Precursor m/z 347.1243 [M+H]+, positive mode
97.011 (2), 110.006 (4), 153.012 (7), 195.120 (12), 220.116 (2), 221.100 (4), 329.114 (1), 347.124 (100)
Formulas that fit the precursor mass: C10H18N8O4S (-0.4 ppm), C18H22N2OS2 (-1.0 ppm), C11H24Cl2N4O4 (-1.3 ppm), C20H23ClOS (+3.5 ppm), C15H23FN2O2S2 (-4.3 ppm); 42 CHNOPSFCl formulas within 5 ppm
Which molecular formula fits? C18H22N2OS2
Which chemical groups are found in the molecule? amide; thiophene
SMILES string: CC(C)(C)C1CCc2c(C(=O)NN=Cc3cccs3)csc2C1
Instrument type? Orbitrap ID-X
Which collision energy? 20% (normalized)
